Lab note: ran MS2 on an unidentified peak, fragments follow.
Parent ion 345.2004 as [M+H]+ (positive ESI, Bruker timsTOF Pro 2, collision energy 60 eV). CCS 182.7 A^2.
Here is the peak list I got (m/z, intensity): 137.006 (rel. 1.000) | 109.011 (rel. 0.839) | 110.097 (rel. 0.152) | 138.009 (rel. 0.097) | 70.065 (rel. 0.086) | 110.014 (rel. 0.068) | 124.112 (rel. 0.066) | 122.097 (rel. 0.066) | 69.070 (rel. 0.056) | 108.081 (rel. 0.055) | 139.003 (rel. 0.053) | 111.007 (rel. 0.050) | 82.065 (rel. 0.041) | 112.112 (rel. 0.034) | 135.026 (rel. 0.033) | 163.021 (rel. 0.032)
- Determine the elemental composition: C20H28N2OS
- Connectivity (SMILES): c1cccc(SCC=C(C)C)c1C(=O)NCC1CCN(C2CC2)C1
